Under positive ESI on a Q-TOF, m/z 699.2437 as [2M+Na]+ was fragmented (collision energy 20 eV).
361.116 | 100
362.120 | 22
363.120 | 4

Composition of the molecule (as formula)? C19H18N2O4
Can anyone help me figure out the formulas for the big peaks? 361.116 C19H18N2NaO4+
